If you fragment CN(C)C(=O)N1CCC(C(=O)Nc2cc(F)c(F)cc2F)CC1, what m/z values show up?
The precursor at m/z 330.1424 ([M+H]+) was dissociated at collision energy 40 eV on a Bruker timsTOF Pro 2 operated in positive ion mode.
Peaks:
Intense (30-100%): 72.045 [C3H6NO+],84.081 [C5H10N+],110.060 [C6H8NO+],112.076 [C6H10NO+],146.022 [C6H3F3N+],174.017 [C7H3F3NO+],242.079 [C12H11F3NO+]
Moderate (5-30%): 67.055 [C5H7+]
Ion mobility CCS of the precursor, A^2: 173.0
